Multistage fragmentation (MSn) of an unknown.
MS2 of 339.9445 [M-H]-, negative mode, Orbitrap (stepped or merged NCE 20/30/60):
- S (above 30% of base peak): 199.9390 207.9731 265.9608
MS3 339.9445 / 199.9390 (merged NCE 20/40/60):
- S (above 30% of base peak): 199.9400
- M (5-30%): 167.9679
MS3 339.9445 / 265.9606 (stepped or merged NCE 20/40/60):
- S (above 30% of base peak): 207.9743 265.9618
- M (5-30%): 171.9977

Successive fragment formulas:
C12H7ClN3OS3-, minus C5H4N2OS gives C7H3ClNS2-
{"formula": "C12H8ClN3OS3", "name": "2-[(5-Chloro-1,3-benzothiazol-2-yl)sulfanyl]-N-(1,3-thiazol-2-yl)acetamide", "smiles": "c1(Cl)ccc2sc(SCC(=O)Nc3nccs3)nc2c1"}
